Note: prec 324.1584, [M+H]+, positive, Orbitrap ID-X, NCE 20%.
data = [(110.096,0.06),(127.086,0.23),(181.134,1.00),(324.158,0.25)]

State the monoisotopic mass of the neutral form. 323.1513
Q: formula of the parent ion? C15H23ClN5O+
Determine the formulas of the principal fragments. 181.134 C10H17N2O+; 127.086 C6H11N2O+; 110.096 C7H12N+
State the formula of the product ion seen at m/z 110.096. C7H12N+
Which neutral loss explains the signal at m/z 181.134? C5H6ClN3
So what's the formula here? C15H22ClN5O
How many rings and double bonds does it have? 7
Substructures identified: lactam, tertiary amine, piperidine, pyrimidine, aryl chloride
Please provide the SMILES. CN1CCC(N2CCC(N(C)c3ncc(Cl)cn3)CC2)C1=O
Which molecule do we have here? 3-{4-[(5-chloropyrimidin-2-yl)(methyl)amino]piperidin-1-yl}-1-methylpyrrolidin-2-one
